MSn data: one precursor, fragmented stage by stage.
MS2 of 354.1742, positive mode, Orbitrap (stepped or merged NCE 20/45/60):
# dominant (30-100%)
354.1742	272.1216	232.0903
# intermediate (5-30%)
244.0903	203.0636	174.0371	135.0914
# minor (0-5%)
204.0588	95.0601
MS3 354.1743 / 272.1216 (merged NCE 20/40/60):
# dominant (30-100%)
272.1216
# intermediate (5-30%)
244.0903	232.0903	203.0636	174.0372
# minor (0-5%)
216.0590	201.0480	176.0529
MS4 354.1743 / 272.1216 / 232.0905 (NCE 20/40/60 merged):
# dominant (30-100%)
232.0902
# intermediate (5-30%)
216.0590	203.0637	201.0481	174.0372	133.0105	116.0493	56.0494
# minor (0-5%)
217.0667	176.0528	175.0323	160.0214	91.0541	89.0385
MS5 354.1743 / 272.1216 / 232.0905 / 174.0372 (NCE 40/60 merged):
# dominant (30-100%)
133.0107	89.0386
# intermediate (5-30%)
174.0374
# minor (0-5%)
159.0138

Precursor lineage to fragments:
C19H24N5S+, minus C4H6N2 gives C15H18N3S+, minus C3H4 gives C12H14N3S+, minus C2H6N2 gives C10H8NS+
Adduct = [M+H]+
Formula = C19H23N5S
Smiles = Cc1cnn(CC2CN(c3nc(C)nc4sc5c(c34)CCCC5)C2)c1
